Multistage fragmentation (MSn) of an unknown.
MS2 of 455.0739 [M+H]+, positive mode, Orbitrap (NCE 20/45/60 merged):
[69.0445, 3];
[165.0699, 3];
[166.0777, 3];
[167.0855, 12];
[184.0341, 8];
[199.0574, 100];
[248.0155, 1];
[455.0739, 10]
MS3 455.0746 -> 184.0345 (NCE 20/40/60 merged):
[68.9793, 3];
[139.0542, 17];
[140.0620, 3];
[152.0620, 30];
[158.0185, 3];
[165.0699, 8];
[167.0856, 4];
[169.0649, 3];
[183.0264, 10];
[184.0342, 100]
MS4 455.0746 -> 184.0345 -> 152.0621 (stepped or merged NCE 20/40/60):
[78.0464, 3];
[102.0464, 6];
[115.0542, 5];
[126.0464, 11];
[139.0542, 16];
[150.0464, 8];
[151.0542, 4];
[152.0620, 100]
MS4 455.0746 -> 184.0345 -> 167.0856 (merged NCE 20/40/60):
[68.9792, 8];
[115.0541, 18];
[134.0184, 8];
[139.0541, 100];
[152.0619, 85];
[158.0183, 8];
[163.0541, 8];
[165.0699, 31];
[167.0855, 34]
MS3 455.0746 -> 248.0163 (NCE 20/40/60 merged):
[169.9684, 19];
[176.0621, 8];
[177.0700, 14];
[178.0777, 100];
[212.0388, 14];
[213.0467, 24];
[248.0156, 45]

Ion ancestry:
C24H21Cl2N2OS+ -(C12H13Cl2N2O)-> C12H8S+ -(S)-> C12H8+
{"formula": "C24H20Cl2N2OS", "smiles": "Clc1ccc(C(Cn2ccnc2)OCc2ccc(Sc3ccccc3)cc2)c(Cl)c1", "name": "Fenticonazole"}
